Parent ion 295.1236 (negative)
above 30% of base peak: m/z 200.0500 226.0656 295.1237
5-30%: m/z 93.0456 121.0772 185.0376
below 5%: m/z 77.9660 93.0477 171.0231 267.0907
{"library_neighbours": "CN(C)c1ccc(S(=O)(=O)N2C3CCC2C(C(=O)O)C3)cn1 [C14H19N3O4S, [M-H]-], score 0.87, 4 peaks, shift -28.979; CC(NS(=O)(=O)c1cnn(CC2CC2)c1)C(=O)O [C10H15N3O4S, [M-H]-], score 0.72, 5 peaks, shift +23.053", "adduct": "[M-H]-", "formula": "C13H20N4O2S", "fragments": "267.0907 C11H15N4O2S-; 226.0656 C9H12N3O2S-; 200.0500 C7H10N3O2S-; 185.0376 C7H9N2O2S-; 121.0772 C7H9N2-; 93.0456 C5H5N2-", "neutral_losses": "C2H4 (ethylene) to 267.0907", "groups": "primary amine, sulfonamide, pyrazole", "name": "N-{1-aminospiro[2.3]hexan-5-yl}-1-cyclobutyl-1H-pyrazole-4-sulfonamide", "smiles": "NC1CC12CC(NS(=O)(=O)c1cnn(C3CCC3)c1)C2", "instrument": "Bruker timsTOF Pro 2", "collision_energy": "20 eV", "ccs": "177.1"}
